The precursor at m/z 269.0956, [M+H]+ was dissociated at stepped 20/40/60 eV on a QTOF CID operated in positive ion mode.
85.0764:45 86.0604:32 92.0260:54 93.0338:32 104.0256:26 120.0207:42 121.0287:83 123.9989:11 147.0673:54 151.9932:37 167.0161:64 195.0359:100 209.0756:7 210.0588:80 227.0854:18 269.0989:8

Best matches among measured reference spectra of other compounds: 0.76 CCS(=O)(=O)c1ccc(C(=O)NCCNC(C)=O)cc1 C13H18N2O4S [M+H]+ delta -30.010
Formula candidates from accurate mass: C12H16N2O3S (+0.6 ppm), C11H18ClFO4 (+2.1 ppm), C9H17FN2O4S (-3.7 ppm), C13H9FN6 (+3.9 ppm), C9H15ClF2N4O (-7.2 ppm); 30 CHNOPSFCl formulas within 10 ppm
Suggest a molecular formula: C12H16N2O3S
Major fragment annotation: 210.0588 C10H12NO2S+; 195.0359 C9H9NO2S+; 167.0161 C8H7O2S+
Putative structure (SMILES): CC(=O)NCCNC(=O)c1ccc(S(C)=O)cc1
